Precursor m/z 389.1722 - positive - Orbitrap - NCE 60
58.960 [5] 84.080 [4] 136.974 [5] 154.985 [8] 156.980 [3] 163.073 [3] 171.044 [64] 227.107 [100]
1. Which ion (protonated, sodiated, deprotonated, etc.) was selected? [M+Na]+
2. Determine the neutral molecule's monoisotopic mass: 366.1831
3. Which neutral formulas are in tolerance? C23H26O4 (-0.4 ppm), C15H30N2O6S (+1.4 ppm), C16H32ClN2O3P (-2.5 ppm), C18H26F4O3 (+3.2 ppm); 28 CHNOPSFCl formulas within 5 ppm
4. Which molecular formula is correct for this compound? C23H26O4
5. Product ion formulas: 227.107 C15H15O2+; 171.044 C11H7O2+; 163.073 C8H12NaO2+
6. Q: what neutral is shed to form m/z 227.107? C8H11NaO2
7. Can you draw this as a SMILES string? CC1(C)CC(=O)C(C2C3=C(CC(C)(C)CC3=O)Oc3ccccc32)C(=O)C1
